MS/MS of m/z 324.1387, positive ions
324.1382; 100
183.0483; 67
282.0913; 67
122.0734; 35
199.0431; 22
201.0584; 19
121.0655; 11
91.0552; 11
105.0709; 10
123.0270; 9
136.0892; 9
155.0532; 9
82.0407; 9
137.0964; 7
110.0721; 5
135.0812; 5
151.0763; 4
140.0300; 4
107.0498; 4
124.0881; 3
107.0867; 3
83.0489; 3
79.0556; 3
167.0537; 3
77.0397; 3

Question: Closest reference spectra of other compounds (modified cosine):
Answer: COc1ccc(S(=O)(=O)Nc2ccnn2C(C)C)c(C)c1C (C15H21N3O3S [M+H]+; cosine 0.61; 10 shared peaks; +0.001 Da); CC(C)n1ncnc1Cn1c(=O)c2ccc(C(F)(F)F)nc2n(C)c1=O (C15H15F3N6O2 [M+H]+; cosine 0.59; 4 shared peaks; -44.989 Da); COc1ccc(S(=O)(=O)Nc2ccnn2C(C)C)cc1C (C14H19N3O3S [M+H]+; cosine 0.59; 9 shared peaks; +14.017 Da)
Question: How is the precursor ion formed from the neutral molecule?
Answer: [M+H]+
Question: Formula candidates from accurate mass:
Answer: C20H18FNO2 (-2.3 ppm), C14H26ClNO3S (-2.4 ppm), C15H21N3O3S (+3.3 ppm); 41 CHNOPSFCl formulas within 10 ppm
Question: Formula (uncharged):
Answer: C15H21N3O3S
Question: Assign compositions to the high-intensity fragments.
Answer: 282.0913 C12H16N3O3S+; 199.0431 C9H11O3S+; 183.0483 C9H11O2S+
Question: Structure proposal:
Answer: COc1ccc(S(=O)(=O)Nc2cnn(C(C)C)c2)c(C)c1C
Question: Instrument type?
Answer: Bruker timsTOF Pro 2
Question: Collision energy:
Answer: 20/40/60 eV combined
Question: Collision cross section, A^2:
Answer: 182.2
